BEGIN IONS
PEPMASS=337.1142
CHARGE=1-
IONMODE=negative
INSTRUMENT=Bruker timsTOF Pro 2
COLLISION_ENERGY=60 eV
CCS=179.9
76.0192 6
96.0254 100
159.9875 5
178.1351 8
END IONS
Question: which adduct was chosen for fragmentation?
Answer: [M-H]-
Question: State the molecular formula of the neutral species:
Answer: C15H19FN4O2S
Question: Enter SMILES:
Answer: O=S(=O)(Nc1cc(C2CCCCCC2)[nH]n1)c1cncc(F)c1
